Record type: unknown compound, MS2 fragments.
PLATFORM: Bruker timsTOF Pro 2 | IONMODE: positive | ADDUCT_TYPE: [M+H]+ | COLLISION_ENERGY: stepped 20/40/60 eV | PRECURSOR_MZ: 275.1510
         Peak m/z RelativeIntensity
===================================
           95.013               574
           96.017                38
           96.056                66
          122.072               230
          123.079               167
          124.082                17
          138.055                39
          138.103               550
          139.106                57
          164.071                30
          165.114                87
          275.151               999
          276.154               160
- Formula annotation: C14H18N4O2
- Which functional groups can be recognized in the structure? amide; furan
- Canonical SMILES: CC(C)c1nnc2n1CCN(C(=O)c1ccoc1)C2C
